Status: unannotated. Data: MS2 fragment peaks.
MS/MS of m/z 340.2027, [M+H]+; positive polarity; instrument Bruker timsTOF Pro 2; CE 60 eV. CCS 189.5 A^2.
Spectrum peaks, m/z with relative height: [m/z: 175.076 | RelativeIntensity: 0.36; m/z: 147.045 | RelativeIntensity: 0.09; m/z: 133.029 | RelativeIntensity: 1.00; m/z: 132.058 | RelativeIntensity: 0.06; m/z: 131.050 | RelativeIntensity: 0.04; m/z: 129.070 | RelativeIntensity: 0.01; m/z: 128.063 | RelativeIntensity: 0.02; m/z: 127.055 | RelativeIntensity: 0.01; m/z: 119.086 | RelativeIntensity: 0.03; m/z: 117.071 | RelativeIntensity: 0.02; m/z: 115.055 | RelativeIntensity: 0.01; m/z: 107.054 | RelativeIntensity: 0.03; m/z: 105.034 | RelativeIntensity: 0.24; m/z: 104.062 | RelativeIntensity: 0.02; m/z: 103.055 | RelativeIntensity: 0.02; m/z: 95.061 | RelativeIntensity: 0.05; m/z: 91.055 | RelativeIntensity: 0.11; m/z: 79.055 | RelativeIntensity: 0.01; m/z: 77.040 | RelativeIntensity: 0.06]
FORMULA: C20H25N3O2
GROUPS: amide; benzene ring; piperidine; pyrazole
SMILES: N1(C(=O)c2cccc3c2OCC3(C)C)CCC(c2c[nH]nc2C)CC1
NAME: 1-(3,3-dimethyl-2,3-dihydro-1-benzofuran-7-carbonyl)-4-(3-methyl-1H-pyrazol-4-yl)piperidine
